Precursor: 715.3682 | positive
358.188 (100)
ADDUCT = [2M+H]+
FORMULA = C18H23N5O3
INSTRUMENT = Bruker timsTOF Pro 2
COLLISION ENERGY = 20 eV
CCS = 258.5
